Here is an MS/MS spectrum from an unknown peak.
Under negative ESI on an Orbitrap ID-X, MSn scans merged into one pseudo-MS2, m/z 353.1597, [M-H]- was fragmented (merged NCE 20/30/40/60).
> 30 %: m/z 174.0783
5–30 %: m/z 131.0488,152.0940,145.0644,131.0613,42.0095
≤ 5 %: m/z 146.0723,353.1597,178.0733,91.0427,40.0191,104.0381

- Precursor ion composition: C15H17N10O-
- Assignment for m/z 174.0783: C8H8N5-
- m/z 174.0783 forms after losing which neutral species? C7H9N5O
- Anyone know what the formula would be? C15H18N10O
- Present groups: urea; benzene ring
- SMILES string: Cc1nnnn1-c1cccc(NC(=O)NC2CCc3nnnn3CC2)c1
